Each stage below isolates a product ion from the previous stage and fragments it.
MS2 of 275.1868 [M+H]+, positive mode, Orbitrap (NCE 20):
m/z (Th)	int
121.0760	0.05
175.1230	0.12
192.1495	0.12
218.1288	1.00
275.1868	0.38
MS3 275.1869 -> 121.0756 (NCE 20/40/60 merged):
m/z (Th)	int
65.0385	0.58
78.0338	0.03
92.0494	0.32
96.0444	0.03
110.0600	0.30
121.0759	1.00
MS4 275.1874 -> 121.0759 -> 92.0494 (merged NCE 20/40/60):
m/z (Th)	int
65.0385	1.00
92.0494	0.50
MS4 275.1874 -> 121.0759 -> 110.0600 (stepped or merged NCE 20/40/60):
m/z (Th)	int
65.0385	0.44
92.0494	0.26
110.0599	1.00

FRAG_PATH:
C15H23N4O+ -(C8H14N2O)-> C7H9N2+ -(CH3N)-> C6H6N+
1. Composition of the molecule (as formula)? C15H22N4O
2. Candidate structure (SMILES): Cc1cccc(N2CCC(NC(=O)NC3CC3)CC2)n1
